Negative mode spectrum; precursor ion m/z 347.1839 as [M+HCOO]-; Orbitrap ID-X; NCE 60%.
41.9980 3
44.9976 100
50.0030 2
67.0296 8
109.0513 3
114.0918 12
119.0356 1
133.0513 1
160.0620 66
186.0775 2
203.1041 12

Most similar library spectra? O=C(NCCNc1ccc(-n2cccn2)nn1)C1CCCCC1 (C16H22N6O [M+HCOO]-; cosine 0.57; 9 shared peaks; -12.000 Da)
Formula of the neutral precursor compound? C15H22N6O
What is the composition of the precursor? C16H23N6O3-
What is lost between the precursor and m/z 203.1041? C7H12O3
Candidate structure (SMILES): c1(-n2cccn2)ccc(NCCNC(=O)C(CC)CC)nn1
